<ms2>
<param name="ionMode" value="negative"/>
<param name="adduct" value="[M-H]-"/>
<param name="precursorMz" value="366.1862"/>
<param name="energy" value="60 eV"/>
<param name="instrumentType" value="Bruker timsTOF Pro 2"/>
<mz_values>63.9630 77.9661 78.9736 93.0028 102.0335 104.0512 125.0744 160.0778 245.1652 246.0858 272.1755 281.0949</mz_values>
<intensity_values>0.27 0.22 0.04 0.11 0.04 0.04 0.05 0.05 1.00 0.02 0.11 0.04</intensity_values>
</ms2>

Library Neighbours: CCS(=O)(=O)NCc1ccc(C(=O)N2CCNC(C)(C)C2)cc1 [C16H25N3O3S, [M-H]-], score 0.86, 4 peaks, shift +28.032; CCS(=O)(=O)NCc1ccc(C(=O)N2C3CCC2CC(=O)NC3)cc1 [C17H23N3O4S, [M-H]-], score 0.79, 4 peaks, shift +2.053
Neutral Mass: 367.1930
Formula: C18H29N3O3S
Fragments: 272.1755 C16H22N3O-, 245.1652 C15H21N2O-, 93.0028 C2H5O2S-, 77.9661 NO2S-, 63.9630 O2S-
Smiles: CCS(=O)(=O)NCc1ccc(C(=O)NC2CN(C(C)C)CC2C)cc1
